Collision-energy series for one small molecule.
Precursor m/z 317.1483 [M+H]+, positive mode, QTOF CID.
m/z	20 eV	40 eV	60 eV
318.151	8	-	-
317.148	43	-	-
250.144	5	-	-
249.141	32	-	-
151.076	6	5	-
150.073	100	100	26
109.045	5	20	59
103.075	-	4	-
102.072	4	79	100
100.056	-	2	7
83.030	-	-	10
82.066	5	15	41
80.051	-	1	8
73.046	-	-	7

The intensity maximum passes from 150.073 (C6H10F2NO+) at low energy to 102.072 (C5H9FN+) at high energy.
Elemental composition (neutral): C15H19F3N2O2
2D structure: c1cc(CN(C)C(=O)CN2CCC(OC(F)F)C2)ccc1F
What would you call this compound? 2-[(3S)-3-(difluoromethoxy)pyrrolidin-1-yl]-N-[(4-fluorophenyl)methyl]-N-methylacetamide
